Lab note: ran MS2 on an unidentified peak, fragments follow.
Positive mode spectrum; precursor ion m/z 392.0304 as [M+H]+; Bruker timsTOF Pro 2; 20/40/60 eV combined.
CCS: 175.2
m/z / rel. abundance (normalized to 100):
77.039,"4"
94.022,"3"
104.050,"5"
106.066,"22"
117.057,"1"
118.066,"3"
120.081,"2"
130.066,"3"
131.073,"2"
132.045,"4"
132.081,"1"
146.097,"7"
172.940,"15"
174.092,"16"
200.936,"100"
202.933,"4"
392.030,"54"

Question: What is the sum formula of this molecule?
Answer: C18H15BrFNO3
Question: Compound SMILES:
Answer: O=C(OCC1CC(=O)N(c2ccccc2)C1)c1cccc(F)c1Br
